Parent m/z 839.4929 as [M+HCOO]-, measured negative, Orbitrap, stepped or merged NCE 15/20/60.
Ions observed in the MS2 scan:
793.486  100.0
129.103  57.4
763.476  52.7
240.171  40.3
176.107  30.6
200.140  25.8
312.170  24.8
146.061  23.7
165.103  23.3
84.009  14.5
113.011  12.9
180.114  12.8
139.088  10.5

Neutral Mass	794.4942
Fragments	793.486 C43H65N6O8-; 763.476 C42H63N6O7-; 240.171 C12H22N3O2-; 176.107 C11H14NO-; 129.103 C6H13N2O-
Neutral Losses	CH2O2 (formic acid from the adduct) to 793.486
Formula	C43H66N6O8
Rdbe	14
Smiles	CCN(CC)CCCCC(NC(=O)C(CC(C)C)NC(=O)C(C)NC(=O)C(Cc1ccccc1)NC(=O)c1ccc(C(C)(C)C)cc1)C(=O)NC(CO)C(=O)OC
